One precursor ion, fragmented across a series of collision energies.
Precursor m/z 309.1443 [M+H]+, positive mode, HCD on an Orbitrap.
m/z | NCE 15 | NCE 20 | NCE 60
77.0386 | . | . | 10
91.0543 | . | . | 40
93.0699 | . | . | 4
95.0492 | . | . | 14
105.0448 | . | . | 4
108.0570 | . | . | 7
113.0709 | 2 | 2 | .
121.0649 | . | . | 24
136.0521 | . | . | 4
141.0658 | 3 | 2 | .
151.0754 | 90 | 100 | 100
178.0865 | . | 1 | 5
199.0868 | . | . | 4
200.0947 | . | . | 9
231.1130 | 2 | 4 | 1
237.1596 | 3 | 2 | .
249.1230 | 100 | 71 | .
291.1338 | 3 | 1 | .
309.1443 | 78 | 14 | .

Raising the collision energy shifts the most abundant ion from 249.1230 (C13H17N2O3+) to 151.0754 (C9H11O2+).
Fragment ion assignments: 249.1230 C13H17N2O3+; 151.0754 C9H11O2+; 121.0649 C8H9O+; 95.0492 C6H7O+; 91.0543 C7H7+. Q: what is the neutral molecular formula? C15H20N2O5. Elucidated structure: COc1cc(CN2CCNC(=O)C2CC(=O)O)cc(OC)c1.
